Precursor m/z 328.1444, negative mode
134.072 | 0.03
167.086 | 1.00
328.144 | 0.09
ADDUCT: [M-H]-
NEUTRAL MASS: 329.1528
FORMULA: C21H19N3O
GROUPS: amide, benzene ring, pyridine
SMILES: CC(=NNC(=O)C(c1ccccc1)c1ccccc1)c1ccccn1
INSTRUMENT: Orbitrap ID-X
COLLISION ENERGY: NCE 20%
